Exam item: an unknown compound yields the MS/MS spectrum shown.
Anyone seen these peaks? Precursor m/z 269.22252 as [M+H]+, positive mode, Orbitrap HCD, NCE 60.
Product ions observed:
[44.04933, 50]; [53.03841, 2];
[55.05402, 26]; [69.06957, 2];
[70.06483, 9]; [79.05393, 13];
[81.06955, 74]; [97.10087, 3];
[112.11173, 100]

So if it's [M+H]+, the molecule itself is 269.22252 - 1.0073 = 268.2152 Da.
Of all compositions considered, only C15H28N2O2 agrees within 5 ppm (error +0.6 ppm, RDBE 3).
Taking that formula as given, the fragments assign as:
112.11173 C7H14N+, loss of C8H15NO2
81.06955 C6H9+, loss of C9H20N2O2
79.05393 C6H7+, loss of C9H22N2O2
70.06483 C4H8N+, loss of C11H21NO2
55.05402 C4H7+, loss of C11H22N2O2
44.04933 C2H6N+, loss of C13H23NO2
Proposed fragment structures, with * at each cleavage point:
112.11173 *NC1CCCCCC1
81.06955 *CC1(*)CCCC1
79.05393 *CC1(*)CCCC1
Record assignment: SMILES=CN(CC1(O)CCCC1)C(=O)NC1CCCCCC1; formula=C15H28N2O2
